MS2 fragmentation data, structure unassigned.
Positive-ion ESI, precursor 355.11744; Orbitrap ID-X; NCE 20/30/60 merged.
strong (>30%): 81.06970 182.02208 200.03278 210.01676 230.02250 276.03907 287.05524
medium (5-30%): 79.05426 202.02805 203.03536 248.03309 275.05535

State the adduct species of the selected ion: [M+H]+. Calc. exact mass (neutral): 354.1104. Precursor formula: C16H15F4N4O+. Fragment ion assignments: 287.05524 C11H7F4N4O+; 276.03907 C13H5F3N3O+; 275.05535 C10H7F4N4O+; 81.06970 C6H9+; 79.05426 C6H7+. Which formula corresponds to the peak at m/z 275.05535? C10H7F4N4O+. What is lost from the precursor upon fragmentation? C5H8 (isoprene (C5H8)) to 287.05524. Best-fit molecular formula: C16H14F4N4O. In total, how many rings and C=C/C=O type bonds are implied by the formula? 10. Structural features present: amide, benzene ring, trifluoromethyl, aryl fluoride. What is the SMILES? CC1=CCN(C(=O)c2nnn(-c3ccc(F)cc3)c2C(F)(F)F)CC1.
